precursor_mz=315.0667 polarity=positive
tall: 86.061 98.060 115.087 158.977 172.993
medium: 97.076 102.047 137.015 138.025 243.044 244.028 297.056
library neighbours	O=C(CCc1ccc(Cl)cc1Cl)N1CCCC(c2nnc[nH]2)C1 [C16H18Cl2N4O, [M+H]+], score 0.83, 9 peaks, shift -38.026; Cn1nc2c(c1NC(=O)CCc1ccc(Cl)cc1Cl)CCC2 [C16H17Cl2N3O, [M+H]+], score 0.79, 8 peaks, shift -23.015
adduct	[M+H]+
formula	C14H16Cl2N2O2
fragments	243.044 C11H13Cl2N2+, 172.993 C8H7Cl2+, 158.977 C7H5Cl2+, 137.015 C8H6Cl+, 115.087 C5H11N2O+, 102.047 C8H6+, 98.060 C5H8NO+, 86.061 C4H8NO+
smiles	O=C1CCN(C(=O)CCc2ccc(Cl)cc2Cl)CCN1
name	1-[3-(2,4-dichlorophenyl)propanoyl]-1,4-diazepan-5-one
instrument	Bruker timsTOF Pro 2
collision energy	stepped 20/40/60 eV
ccs	164.7
